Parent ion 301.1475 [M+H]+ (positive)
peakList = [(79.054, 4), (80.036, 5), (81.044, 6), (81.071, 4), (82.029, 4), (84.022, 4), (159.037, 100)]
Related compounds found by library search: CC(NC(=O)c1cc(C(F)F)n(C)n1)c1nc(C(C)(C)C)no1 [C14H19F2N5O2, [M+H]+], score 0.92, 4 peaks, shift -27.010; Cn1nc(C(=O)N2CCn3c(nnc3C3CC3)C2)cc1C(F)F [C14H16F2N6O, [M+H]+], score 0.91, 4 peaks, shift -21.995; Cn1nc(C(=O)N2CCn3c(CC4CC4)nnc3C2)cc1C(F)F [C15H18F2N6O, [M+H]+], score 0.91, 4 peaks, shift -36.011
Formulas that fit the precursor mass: C13H18F2N4O2 (+1.5 ppm), C12H25FO5S (-1.5 ppm), C16H20N4S (-2.1 ppm), C8H21FN6O3S (+7.4 ppm), C15H25ClN2S (-8.2 ppm); 29 CHNOPSFCl formulas within 10 ppm
What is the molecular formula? C13H18F2N4O2
Major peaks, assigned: 159.037 C6H5F2N2O+; 82.029 C4H4NO+; 81.044 C4H5N2+; 80.036 C4H4N2+; 79.054 C6H7+
Enter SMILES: C1CCCC1(CNC(=O)c1cc(C(F)F)n(C)n1)C(N)=O
Which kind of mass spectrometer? Bruker timsTOF Pro 2
Which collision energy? 60 eV
Collision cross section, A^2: 236.0
